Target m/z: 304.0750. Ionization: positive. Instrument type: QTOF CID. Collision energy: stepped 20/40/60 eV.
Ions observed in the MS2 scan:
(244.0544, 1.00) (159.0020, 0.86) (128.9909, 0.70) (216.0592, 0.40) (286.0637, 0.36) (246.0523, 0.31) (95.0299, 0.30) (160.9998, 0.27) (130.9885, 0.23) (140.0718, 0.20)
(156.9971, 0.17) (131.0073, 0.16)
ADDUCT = [M+H]+
FORMULA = C13H15ClFNO4
SMILES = CCN(CCC(=O)O)C(=O)COc1ccc(F)c(Cl)c1
NAME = 3-[2-(3-chloro-4-fluorophenoxy)-N-ethylacetamido]propanoic acid
